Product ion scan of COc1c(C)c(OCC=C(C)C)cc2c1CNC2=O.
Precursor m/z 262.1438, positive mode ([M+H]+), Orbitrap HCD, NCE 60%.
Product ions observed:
# major
121.065 [C8H9O+] 96.044 91.054 [C7H7+] 179.058 [C9H9NO3+] 123.068 151.063 [C8H9NO2+] 93.070 [C7H9+]
# moderate
151.076 [C9H11O2+] 95.049 194.082 [C10H12NO3+] 165.055 [C9H9O3+] 146.060 [C9H8NO+] 139.076 95.037 178.050 [C9H8NO3+] 192.066 [C10H10NO3+]
